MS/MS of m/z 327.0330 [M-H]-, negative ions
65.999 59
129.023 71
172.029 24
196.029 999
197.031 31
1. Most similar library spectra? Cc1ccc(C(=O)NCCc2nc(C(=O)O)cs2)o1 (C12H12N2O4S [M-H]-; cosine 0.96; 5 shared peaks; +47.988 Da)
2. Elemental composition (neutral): C12H13ClN4O3S
3. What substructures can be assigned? carboxylic acid, amide, pyrazole, thiazole, aryl chloride
4. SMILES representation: Cc1c(Cl)c(C(=O)NCCc2nc(C(=O)O)cs2)nn1C
5. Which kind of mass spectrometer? Bruker timsTOF Pro 2
6. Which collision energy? 40 eV
7. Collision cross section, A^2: 172.4
